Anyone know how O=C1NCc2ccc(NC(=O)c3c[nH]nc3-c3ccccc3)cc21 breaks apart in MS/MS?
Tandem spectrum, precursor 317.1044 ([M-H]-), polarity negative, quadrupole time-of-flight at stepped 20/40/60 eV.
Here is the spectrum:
strong (>30%): 143.0619 317.1049
medium (5-30%): 115.0552 147.0571
weak (<5%): 173.0353
